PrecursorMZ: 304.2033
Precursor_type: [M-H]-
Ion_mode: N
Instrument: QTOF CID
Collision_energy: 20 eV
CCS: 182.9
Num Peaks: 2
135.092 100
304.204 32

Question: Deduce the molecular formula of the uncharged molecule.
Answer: C17H27N3O2
Question: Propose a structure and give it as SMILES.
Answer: COC1(C)CC(NC(=O)Nc2c(C)cc(C)nc2C)C1(C)C
